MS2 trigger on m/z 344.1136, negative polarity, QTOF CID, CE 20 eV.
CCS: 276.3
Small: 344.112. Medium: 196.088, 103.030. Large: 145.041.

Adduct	[M-H]-
Formula	C19H15N5O2
Smiles	O=C(Nc1ccc(Cn2cccn2)cc1)c1cc(-c2ccncc2)on1
